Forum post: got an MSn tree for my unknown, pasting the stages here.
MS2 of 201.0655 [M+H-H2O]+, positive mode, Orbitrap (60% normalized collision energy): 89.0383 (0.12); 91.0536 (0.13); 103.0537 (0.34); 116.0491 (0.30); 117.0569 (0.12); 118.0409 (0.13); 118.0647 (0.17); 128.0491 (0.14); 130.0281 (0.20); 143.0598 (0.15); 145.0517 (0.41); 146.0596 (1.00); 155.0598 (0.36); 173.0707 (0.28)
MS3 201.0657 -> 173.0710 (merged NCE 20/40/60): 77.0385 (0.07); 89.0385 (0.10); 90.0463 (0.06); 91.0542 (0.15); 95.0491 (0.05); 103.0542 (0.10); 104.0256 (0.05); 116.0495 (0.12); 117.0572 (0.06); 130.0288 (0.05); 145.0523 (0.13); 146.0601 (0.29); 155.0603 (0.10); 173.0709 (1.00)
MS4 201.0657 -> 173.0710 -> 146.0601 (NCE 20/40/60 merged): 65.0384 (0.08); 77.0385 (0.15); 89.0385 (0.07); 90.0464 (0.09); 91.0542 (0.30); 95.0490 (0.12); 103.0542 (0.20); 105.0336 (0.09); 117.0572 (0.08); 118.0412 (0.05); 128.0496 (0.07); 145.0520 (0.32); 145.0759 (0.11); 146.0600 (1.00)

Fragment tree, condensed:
C11H9N2O2+ -(CO)-> C10H9N2O+ -(CHN)-> C9H8NO+
{"formula": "C11H10N2O3", "smiles": "Cc1nn(CC(=O)O)c(=O)c2ccccc12"}
